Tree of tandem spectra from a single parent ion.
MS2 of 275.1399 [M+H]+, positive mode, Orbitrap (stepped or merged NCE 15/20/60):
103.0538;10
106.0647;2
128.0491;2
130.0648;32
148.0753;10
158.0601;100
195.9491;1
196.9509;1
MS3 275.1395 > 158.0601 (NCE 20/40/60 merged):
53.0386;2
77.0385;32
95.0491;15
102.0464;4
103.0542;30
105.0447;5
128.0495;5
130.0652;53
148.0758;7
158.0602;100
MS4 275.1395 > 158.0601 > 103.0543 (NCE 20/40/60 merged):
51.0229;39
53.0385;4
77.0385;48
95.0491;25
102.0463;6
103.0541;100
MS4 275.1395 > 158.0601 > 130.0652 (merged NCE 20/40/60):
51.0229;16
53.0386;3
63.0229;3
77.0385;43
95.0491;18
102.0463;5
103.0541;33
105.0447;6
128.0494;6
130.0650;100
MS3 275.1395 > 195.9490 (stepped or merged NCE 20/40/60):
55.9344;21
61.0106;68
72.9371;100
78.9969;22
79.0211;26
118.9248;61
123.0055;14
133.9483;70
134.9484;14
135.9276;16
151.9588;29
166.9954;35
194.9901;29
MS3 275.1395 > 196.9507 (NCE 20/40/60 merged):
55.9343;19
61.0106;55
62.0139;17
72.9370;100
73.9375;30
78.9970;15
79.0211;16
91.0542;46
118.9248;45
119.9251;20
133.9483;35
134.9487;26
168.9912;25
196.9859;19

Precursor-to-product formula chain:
C15H19N2O3+ -(C5H11NO2)-> C10H8NO+ -(C2HNO)-> C8H7+
C15H19N2O3+ -(C5H11NO2)-> C10H8NO+ -(CO)-> C9H8N+
Molecular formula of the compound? C15H18N2O3. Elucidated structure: C(=O)(O)C(NC(=O)c1ccc2ccn(C)c2c1)C(C)C.
